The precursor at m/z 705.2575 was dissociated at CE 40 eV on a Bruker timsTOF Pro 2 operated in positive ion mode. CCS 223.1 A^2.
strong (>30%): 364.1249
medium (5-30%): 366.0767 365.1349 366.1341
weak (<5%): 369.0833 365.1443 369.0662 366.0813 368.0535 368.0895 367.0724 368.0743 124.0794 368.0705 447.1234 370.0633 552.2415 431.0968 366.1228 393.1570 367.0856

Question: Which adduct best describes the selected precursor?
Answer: [2M+Na]+
Question: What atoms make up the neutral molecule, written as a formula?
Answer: C16H18F3N3O2
Question: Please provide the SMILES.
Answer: n1cc(CNC(=O)c2ccc(OC(C)C)cc2)cn1CC(F)(F)F
